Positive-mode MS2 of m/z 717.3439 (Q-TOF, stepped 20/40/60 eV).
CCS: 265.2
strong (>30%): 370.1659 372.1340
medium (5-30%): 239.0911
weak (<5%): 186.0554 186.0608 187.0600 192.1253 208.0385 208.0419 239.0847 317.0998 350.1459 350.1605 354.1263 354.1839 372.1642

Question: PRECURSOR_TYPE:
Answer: [2M+Na]+
Question: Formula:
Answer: C17H25N5OS
Question: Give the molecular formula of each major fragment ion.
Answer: 239.0911 C11H12N4NaO+
Question: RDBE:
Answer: 8
Question: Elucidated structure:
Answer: CSC1CCC(NC(=O)NC(c2nnc3ccccn23)C(C)C)C1
Question: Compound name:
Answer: 1-(2-methyl-1-{[1,2,4]triazolo[4,3-a]pyridin-3-yl}propyl)-3-[3-(methylsulfanyl)cyclopentyl]urea
